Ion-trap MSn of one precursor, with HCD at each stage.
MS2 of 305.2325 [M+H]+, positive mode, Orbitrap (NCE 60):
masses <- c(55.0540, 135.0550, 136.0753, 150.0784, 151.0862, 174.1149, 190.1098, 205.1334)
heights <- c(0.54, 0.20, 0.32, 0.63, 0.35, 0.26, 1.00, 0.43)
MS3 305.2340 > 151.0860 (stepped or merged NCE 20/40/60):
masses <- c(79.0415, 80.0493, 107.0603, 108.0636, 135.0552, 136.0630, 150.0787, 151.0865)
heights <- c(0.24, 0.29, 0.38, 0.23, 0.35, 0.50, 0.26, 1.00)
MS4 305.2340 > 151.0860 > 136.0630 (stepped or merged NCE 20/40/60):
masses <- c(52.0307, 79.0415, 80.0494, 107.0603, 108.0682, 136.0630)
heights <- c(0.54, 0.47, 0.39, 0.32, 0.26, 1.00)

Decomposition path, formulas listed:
C17H29N4O+ -(C9H18N2)-> C8H11N2O+ -(CH3)-> C7H8N2O+
{"formula": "C17H28N4O", "smiles": "COc1cc(N2CCC(N3CCN(C)CC3)CC2)ccc1N"}
